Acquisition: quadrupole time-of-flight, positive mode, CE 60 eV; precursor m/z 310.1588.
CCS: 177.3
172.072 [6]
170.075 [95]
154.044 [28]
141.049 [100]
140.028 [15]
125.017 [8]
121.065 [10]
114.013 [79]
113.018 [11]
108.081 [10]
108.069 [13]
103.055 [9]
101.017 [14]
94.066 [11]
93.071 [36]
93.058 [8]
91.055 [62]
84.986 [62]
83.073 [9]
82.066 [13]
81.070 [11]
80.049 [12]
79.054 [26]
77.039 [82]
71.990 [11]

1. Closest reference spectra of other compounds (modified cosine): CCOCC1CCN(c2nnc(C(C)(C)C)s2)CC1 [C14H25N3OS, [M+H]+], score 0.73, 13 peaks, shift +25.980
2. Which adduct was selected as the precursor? [M+H]+
3. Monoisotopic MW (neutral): 309.1511
4. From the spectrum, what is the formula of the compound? C15H23N3O2S
5. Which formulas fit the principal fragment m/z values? 170.075 C7H12N3S+, 141.049 C6H9N2S+, 114.013 C3H4N3S+, 84.986 C2HN2S+, 77.039 C6H5+
6. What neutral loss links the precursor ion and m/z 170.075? C8H12O2
7. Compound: methyl 6-(5-tert-butyl-1,3,4-thiadiazol-2-yl)-6-azaspiro[2.5]octane-1-carboxylate
8. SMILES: O(C)C(=O)C1CC12CCN(c1nnc(C(C)(C)C)s1)CC2
